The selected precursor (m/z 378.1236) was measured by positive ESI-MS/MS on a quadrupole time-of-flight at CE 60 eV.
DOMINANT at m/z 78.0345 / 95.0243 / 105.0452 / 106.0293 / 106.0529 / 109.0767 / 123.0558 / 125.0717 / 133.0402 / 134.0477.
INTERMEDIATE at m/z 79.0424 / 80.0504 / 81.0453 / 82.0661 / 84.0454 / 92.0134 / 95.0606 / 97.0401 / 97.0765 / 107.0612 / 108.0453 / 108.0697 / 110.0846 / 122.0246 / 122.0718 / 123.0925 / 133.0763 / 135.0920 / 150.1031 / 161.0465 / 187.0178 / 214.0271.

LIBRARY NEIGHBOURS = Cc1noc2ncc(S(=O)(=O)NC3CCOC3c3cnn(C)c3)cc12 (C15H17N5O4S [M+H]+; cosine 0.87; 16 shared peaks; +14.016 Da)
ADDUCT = [M+H]+
CANDIDATE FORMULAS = C16H19N5O4S (+1.5 ppm), C18H20ClN3O4 (+5.5 ppm), C16H24FNO4S2 (+8.6 ppm), C12H21FN7O2PS (-9.5 ppm); 116 CHNOPSFCl formulas within 10 ppm
FORMULA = C16H19N5O4S
FRAGMENTS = 133.0402 C7H5N2O+; 123.0558 C6H7N2O+; 106.0529 C6H6N2+; 106.0293 C6H4NO+; 95.0243 C4H3N2O+
SMILES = C1COC(c2cnn(CC)c2)C1NS(=O)(=O)c1cnc2onc(C)c2c1
